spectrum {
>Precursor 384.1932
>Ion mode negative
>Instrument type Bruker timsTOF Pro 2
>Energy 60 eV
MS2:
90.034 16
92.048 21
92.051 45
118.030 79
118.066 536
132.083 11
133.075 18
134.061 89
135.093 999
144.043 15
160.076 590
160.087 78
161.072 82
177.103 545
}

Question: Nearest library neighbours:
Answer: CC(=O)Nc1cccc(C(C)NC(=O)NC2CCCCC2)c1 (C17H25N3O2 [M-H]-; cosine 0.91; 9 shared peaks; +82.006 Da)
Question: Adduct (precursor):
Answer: [M+HCOO]-
Question: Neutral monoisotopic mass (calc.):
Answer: 339.1947
Question: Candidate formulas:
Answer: C20H25N3O2 (+0.9 ppm), C12H29N5O4S (+2.9 ppm), C16H21N9 (+8.9 ppm); 29 CHNOPSFCl formulas within 10 ppm
Question: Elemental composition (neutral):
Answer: C20H25N3O2
Question: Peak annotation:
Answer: 177.103 C10H13N2O-, 160.076 C10H10NO-, 135.093 C8H11N2-
Question: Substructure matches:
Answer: amide; urea; benzene ring
Question: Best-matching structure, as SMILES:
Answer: C(C)(NC(=O)NC(C)c1cccc(NC(C)=O)c1)c1ccc(C)cc1
